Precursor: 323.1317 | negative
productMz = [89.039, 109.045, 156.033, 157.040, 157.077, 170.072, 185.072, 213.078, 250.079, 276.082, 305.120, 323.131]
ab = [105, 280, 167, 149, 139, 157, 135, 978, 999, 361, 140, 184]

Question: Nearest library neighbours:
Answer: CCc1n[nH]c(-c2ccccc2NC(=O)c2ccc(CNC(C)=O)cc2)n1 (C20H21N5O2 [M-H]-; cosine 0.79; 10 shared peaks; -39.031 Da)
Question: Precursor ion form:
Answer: [M-H]-
Question: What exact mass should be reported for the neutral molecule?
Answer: 324.1386
Question: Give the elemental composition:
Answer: C18H17FN4O
Question: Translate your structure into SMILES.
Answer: CCc1n[nH]c(-c2ccccc2NC(=O)c2ccc(C)c(F)c2)n1
Question: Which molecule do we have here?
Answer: N-[2-(3-ethyl-1H-1,2,4-triazol-5-yl)phenyl]-3-fluoro-4-methylbenzamide
Question: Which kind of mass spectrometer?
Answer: Bruker timsTOF Pro 2
Question: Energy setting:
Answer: 40 eV
Question: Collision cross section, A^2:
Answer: 244.5
